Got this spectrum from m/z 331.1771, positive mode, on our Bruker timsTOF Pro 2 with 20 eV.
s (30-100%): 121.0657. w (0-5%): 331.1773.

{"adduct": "[M+H]+", "neutral_mass": "330.1692", "candidate_formulas": "C10H22N10OS (-0.2 ppm), C17H22N4O3 (+1.9 ppm), C11H24F2N4O5 (-5.0 ppm), C11H23N8O2P (+5.0 ppm), C17H25ClF2N2 (+7.2 ppm); 38 CHNOPSFCl formulas within 10 ppm", "formula": "C17H22N4O3", "groups": "methoxy; urea; benzene ring; morpholine; pyrazole", "smiles": "COc1ccc(Cn2ccc(NC(=O)N3CCOC(C)C3)n2)cc1", "name": "N-{1-[(4-methoxyphenyl)methyl]-1H-pyrazol-3-yl}-2-methylmorpholine-4-carboxamide"}
